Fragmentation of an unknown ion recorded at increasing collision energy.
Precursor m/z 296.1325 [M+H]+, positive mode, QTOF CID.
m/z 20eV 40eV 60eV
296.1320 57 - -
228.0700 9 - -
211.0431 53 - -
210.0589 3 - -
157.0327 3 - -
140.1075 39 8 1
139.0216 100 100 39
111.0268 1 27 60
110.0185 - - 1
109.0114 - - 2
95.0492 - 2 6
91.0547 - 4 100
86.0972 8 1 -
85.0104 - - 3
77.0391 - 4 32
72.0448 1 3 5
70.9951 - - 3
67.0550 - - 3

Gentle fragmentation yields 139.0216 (C7H7OS+) as the main ion, while stronger fragmentation makes 91.0547 (C7H7+) the main ion.
Q: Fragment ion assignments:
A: 211.0431 C10H11O3S+, 140.1075 C8H14NO+, 139.0216 C7H7OS+, 111.0268 C6H7S+, 91.0547 C7H7+, 77.0391 C6H5+
Q: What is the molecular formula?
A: C15H21NO3S
Q: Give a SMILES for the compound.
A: C1CCCC1NC(=O)CCS(=O)(=O)c1cccc(C)c1
